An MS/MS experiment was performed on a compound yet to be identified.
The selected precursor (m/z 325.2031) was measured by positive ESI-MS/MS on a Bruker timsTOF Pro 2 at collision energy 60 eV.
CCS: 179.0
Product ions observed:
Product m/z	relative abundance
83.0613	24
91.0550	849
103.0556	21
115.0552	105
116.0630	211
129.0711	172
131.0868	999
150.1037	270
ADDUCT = [M+H]+
DIAGNOSTIC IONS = 91.0550 = benzyl/tropylium
FORMULA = C19H24N4O
RDBE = 10
SMILES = CCc1nc2n(n1)CCCC2NC(=O)C1CCCc2ccccc21
